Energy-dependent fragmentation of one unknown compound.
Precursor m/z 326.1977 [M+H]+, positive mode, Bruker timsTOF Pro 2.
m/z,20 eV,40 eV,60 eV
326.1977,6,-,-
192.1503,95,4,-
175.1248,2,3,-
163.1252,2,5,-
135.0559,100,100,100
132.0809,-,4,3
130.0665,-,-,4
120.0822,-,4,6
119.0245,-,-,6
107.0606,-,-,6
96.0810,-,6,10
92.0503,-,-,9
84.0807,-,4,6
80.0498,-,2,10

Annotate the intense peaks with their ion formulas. 192.1503 C11H18N3+, 135.0559 C7H7N2O+. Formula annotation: C18H23N5O. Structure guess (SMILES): Cc1ccc(NC(=O)NCC2CCN(C)C2c2cccnc2)cn1. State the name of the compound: 3-{[(2R,3S)-1-methyl-2-(pyridin-3-yl)pyrrolidin-3-yl]methyl}-1-(6-methylpyridin-3-yl)urea.
